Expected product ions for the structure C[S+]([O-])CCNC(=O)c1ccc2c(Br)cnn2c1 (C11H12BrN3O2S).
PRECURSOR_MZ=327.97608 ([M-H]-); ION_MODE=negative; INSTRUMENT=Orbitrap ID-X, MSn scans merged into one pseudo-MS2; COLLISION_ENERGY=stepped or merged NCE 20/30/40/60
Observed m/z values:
78.91872 100
327.97529 53
263.97720 32
237.96159 31
194.95631 30
41.99829 19
312.95195 8
76.96997 8
63.96214 8
250.96976 6
